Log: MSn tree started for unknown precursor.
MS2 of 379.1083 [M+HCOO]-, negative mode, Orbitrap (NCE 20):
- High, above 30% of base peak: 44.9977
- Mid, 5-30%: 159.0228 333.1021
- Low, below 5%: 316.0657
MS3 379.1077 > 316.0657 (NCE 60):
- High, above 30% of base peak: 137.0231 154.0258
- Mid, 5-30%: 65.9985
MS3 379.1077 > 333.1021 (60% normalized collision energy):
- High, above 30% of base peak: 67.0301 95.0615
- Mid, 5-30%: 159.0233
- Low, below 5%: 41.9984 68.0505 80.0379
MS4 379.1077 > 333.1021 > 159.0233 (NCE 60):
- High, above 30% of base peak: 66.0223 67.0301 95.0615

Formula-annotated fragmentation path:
C16H19N4O5S- -(CH2O2)-> C15H17N4O3S- -(C10H10N2O)-> C5H7N2O2S-
Molecular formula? C15H18N4O3S
Name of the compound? 1-[(1-ethyl-1H-pyrazol-4-yl)sulfonyl]-1,2,3,4-tetrahydroquinoline-5-carboxamide
Structure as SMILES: CCn1cc(S(=O)(=O)N2CCCc3c(C(N)=O)cccc32)cn1
